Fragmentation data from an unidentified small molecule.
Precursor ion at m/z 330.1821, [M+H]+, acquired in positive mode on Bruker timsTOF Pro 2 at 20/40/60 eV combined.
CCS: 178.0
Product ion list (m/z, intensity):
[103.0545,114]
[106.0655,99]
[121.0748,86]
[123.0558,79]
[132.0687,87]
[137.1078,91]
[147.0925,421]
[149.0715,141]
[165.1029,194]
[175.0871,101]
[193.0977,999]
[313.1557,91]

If [M+H]+ is correct, the neutral compound is 330.1821 - 1.0073 = 329.1748 Da.
Candidate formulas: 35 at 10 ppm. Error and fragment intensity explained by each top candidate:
C15H24FN3O4 -0.8 ppm, 89%
C18H23N3O3 +2.7 ppm, 97%
C12H24N7O2P +5.8 ppm, 93%
C11H20FN9O2 +7.4 ppm, 93%
C15H27N3O3S -7.6 ppm, 89%
Best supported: C18H23N3O3, mass error +2.7 ppm, RDBE 9.
Explained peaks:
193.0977 C10H13N2O2+, loss of C8H11NO
165.1029 C9H13N2O+, loss of C9H11NO2
149.0715 C8H9N2O+, loss of C10H15NO2
147.0925 C9H11N2+, loss of C9H13NO3
103.0545 C8H7+, loss of C10H17N3O3
Substructures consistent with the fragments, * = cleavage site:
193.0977 *C(=O)c1cn(C)nc1C1CCOCC1
165.1029 *c1cn(C)nc1C1CCOCC1
149.0715 *c1cn(*)nc1C1CCOCC1
103.0545 *CC(*)c1ccccc1
The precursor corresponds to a C18H23N3O3 species with structure Cn1cc(C(=O)NC(CO)c2ccccc2)c(C2CCOCC2)n1.
